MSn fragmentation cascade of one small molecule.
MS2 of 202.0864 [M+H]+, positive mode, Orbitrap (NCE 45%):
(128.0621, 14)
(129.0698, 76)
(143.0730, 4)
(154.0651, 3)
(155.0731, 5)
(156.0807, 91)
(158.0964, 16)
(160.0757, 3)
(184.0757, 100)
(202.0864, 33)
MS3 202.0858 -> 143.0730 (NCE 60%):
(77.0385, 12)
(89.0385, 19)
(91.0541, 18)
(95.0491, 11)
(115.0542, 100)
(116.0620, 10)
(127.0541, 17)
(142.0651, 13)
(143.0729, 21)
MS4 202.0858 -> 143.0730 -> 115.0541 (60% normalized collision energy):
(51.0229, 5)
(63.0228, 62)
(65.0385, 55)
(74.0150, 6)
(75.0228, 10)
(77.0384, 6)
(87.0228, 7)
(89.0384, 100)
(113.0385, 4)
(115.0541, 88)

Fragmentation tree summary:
C12H12NO2+ -(C2H3O2)-> C10H9N+ -(CH2N)-> C9H7+
formula: C12H11NO2
name: 2,4-dimethylquinoline-3-carboxylic Acid
smiles: Cc1nc2ccccc2c(C)c1C(=O)O
